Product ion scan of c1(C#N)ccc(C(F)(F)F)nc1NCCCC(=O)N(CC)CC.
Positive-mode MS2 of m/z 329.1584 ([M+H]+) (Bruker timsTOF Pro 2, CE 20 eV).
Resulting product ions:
• 74.096 7 = C4H12N+
• 142.123 100 = C8H16NO+
• 256.069 11 = C11H9F3N3O+
• 329.159 12 = C15H20F3N4O+
Ion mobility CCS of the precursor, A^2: 171.1
